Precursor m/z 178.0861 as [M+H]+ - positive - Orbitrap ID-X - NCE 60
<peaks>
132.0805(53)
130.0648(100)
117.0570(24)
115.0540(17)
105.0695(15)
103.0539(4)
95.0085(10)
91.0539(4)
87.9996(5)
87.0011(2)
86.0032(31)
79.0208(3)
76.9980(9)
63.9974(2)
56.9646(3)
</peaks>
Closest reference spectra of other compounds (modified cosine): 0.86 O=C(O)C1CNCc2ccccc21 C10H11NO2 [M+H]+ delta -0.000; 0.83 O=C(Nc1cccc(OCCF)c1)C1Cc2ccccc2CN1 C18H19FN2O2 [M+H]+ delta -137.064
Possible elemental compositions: C10H11NO2 (-0.9 ppm), C5H12ClN5 (+4.0 ppm)
Neutral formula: C10H11NO2
Substructure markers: 91.0539 = benzyl/tropylium
How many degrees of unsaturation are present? 6
Identify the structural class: Organoheterocyclic compounds / Tetrahydroisoquinolines
Structure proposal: c1ccc2c(c1)CNC(C(=O)O)C2
Name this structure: (1)-1,2,3,4-Tetrahydroisoquinoline-3-carboxylic acid
